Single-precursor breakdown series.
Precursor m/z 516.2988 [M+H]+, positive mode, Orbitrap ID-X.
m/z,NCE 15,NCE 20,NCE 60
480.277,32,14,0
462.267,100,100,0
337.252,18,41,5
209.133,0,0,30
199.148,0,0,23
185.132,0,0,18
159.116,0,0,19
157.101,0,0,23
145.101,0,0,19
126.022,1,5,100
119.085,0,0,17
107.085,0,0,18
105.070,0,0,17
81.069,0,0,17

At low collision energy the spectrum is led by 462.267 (C26H40NO4S+); at high energy, 126.022 (C2H8NO3S+) takes over.
So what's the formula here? C26H45NO7S
Top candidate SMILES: C12CC(O)C3(C)C(C(C)CCC(=O)NCCS(=O)(=O)O)CCC3C1C(O)CC1CC(O)CCC12C
Name: Taurocholic acid
